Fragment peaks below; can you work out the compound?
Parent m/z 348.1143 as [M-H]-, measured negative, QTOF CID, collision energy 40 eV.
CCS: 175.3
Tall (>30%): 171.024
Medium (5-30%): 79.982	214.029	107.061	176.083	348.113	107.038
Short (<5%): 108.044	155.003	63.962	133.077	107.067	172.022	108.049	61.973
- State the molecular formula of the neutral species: C15H19N5O3S
- Give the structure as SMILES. O=C(c1cc(S(N)(=O)=O)cnc1C)N1CCCCC1c1ncc[nH]1
